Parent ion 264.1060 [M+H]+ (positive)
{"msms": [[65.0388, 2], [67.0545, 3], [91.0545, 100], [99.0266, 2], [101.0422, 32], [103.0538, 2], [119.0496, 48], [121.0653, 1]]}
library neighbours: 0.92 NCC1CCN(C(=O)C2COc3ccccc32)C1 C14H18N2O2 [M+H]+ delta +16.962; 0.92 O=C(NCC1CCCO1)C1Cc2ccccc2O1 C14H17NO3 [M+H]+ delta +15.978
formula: C14H17NO2S
fragments: 119.0496 C8H7O+; 101.0422 C5H9S+; 91.0545 C7H7+
diagnostic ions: 91.0545 = benzyl/tropylium
rdbe: 7
groups: amide; thioether; benzene ring
smiles: O=C(NCC1CCSC1)C1Cc2ccccc2O1
instrument: Bruker timsTOF Pro 2
collision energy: 40 eV
ccs: 159.8
